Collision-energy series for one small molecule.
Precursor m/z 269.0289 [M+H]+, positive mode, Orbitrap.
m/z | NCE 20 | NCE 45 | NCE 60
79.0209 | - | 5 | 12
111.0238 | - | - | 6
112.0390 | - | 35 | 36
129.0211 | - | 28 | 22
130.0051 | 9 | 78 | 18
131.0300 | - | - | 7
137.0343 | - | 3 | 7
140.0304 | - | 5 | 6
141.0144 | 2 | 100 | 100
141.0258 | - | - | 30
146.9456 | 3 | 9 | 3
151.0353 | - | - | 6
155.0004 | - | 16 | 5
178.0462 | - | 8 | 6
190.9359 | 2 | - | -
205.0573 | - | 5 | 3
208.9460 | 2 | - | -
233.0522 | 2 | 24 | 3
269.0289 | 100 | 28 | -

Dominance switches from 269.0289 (C12H8ClF2N2O+) to 141.0144 (C7H3F2O+) across the collision energy range.
fragments: 233.0522 C12H7F2N2O+, 155.0004 C6H4ClN2O+, 141.0144 C7H3F2O+, 129.0211 C5H6ClN2+
formula: C12H7ClF2N2O
smiles: O=C(Nc1ccc(Cl)nc1)c1ccc(F)c(F)c1
